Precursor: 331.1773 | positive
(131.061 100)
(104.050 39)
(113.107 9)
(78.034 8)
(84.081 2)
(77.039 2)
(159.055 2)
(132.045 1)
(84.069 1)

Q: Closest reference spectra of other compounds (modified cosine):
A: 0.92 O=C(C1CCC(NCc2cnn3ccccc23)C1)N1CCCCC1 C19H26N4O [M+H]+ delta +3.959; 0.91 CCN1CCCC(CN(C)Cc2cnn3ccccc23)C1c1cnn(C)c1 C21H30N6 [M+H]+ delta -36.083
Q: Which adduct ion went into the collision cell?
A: [M+H]+
Q: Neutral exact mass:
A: 330.1692
Q: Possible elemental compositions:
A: C17H22N4O3 (+2.5 ppm), C13H26F3N2O2P (+4.9 ppm), C10H27N4O6P (+9.7 ppm); 39 CHNOPSFCl formulas within 10 ppm
Q: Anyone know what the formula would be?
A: C17H22N4O3
Q: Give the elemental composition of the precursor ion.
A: C17H23N4O3+
Q: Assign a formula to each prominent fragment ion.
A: 131.061 C8H7N2+, 113.107 C6H13N2+, 78.034 C5H4N+
Q: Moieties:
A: carboxylic acid, amide, tertiary amine, pyridine, piperazine, pyrazole
Q: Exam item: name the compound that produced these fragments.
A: 3-[4-(2-{pyrazolo[1,5-a]pyridin-3-yl}acetyl)piperazin-1-yl]butanoic acid
Q: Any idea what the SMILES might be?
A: CC(CC(=O)O)N1CCN(C(=O)Cc2cnn3ccccc23)CC1
Q: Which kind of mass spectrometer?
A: Bruker timsTOF Pro 2
Q: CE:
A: 60 eV
Q: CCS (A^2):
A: 173.6
